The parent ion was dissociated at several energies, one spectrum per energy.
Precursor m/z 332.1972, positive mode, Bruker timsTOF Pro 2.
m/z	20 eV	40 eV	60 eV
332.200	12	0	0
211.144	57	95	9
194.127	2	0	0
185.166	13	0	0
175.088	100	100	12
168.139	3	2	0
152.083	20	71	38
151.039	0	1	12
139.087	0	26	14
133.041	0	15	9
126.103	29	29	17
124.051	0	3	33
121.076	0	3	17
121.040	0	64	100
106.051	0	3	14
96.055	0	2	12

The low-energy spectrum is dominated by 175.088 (C10H11N2O+), the high-energy spectrum by 121.040 (C6H5N2O+).
Adduct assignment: [M+H]+. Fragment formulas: 175.088 C10H11N2O+; 152.083 C7H10N3O+; 151.039 C8H7O3+; 133.041 C7H5N2O+; 121.076 C7H9N2+; 121.040 C6H5N2O+. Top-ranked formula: C18H25N3O3. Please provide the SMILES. O=C(NC1CC(O)C12CCOCC2)c1ccc(NCC2CC2)nc1. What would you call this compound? 6-[(cyclopropylmethyl)amino]-N-[(1R,3R)-3-hydroxy-7-oxaspiro[3.5]nonan-1-yl]pyridine-3-carboxamide.
